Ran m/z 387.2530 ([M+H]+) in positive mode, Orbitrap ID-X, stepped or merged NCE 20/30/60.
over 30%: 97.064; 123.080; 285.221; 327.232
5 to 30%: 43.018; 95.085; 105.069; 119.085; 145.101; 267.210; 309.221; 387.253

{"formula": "C24H34O4", "class": "Lipids and lipid-like molecules > Steroids and steroid derivatives > Pregnane steroids", "name": "Medroxyprogesterone Acetate,(S)", "smiles": "CC(=O)OC1(C(C)=O)CCC2C3CC(C)C4=CC(=O)CCC4(C)C3CCC21C"}
